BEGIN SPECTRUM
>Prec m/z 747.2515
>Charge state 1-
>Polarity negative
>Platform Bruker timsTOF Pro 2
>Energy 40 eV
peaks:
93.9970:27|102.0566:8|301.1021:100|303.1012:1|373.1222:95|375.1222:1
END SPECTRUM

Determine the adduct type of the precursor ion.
[2M-H]-
Molecular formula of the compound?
C19H22N2O4S
MS2 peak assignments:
102.0566 C4H8NO2-; 93.9970 CH4NO2S-
Functional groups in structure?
carboxylic acid, sulfonamide, benzene ring
Connectivity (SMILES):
CN(CCC(=O)O)S(=O)(=O)N1Cc2ccccc2CC1c1ccccc1
